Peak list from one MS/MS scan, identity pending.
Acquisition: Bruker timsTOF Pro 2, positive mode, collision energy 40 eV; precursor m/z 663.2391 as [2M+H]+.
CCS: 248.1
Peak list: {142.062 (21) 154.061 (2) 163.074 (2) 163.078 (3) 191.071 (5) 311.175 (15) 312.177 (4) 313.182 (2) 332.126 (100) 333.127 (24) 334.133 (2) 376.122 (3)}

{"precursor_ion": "C32H35N6O10+", "fragments": "332.126 C16H18N3O5+, 191.071 C11H11O3+, 142.062 C5H8N3O2+", "formula": "C16H17N3O5", "smiles": "COc1ccc2c(c1)OCC(C(=O)Nc1cnn(CC(=O)O)c1)C2"}
